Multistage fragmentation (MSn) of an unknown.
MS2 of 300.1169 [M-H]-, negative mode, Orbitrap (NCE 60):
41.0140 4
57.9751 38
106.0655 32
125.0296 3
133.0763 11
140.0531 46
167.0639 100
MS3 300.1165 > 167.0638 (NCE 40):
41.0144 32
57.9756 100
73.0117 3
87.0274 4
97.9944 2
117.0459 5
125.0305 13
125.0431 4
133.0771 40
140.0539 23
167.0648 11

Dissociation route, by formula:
C16H18N3OS- -(C8H7NO)-> C8H11N2S-
Q: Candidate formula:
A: C16H19N3OS
Q: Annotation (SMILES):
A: Cc1ccc(NC(=O)Nc2nc3c(s2)CC(C)CC3)cc1
Q: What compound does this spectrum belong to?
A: 1-(4-methylphenyl)-3-(6-methyl-4,5,6,7-tetrahydro-1,3-benzothiazol-2-yl)urea
